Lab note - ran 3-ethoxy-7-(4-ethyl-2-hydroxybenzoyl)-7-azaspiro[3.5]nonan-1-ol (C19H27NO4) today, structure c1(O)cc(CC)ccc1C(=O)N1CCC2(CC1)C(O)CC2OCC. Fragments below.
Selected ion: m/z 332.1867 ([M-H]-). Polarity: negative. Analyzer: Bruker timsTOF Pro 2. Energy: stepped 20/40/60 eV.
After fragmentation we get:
m/z|int [%]
121.066|29.0
164.065|38.7
164.073|100.0
198.069|28.8
258.152|86.1
258.172|11.5
332.185|35.1
CCS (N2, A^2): 195.8
